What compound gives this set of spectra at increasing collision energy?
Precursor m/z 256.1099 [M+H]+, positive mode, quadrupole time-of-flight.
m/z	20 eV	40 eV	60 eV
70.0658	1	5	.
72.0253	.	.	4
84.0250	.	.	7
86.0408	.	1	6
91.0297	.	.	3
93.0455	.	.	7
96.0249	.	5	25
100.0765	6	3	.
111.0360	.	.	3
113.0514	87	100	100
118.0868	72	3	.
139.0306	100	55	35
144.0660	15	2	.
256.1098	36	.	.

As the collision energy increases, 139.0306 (C6H4FN2O+) gives way to 113.0514 (C5H6FN2+) as the dominant ion.
Q: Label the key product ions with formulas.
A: 144.0660 C6H10NO3+; 139.0306 C6H4FN2O+; 118.0868 C5H12NO2+; 113.0514 C5H6FN2+; 96.0249 C5H3FN+
Q: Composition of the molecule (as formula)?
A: C11H14FN3O3
Q: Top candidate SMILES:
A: O=C(Nc1ccncc1F)N1CCOCC1CO
